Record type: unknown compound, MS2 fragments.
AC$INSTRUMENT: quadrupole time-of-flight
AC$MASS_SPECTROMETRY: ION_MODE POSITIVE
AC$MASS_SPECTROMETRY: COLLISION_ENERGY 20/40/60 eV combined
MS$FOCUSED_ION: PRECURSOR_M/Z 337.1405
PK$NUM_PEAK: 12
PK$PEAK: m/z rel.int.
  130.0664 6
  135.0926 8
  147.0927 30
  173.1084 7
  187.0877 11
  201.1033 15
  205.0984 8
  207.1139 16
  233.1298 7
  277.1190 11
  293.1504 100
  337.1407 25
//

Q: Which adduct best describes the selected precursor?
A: [M+H]+
Q: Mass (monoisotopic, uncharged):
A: 336.1321
Q: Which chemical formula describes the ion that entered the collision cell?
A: C16H21N2O6+
Q: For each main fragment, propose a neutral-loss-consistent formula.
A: 293.1504 C15H21N2O4+; 207.1139 C11H15N2O2+; 147.0927 C9H11N2+
Q: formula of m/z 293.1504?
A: C15H21N2O4+
Q: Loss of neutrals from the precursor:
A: CO2 (carbon dioxide) to 293.1504
Q: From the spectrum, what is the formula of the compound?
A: C16H20N2O6
Q: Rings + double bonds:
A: 8
Q: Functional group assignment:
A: carboxylic acid; amide; methoxy; benzene ring
Q: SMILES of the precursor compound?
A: C(=O)(COC)N1CCc2c(NC(=O)C(C)(OC)C(=O)O)cccc21
